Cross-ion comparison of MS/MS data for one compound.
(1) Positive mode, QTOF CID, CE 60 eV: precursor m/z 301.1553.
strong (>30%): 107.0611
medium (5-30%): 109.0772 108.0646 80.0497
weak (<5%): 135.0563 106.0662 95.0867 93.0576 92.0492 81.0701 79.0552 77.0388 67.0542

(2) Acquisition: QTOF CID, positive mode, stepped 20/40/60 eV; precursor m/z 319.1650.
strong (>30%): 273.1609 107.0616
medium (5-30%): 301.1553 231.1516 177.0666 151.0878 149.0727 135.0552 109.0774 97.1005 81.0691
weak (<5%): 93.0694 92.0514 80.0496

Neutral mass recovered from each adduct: 318.1586 from 301.1553 as [M+H-H2O]+; 318.1577 from 319.1650 as [M+H]+.
Empirical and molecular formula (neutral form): C17H22N2O4
Product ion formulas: from the [M+H]+ precursor, 301.1553 C17H21N2O3+; 273.1609 C16H21N2O2+; 177.0666 C9H9N2O2+; 151.0878 C8H11N2O+; 107.0616 C6H7N2+
Can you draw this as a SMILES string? CC(=O)Nc1ccc(NC(=O)CC2(C(=O)O)CCCCC2)cc1
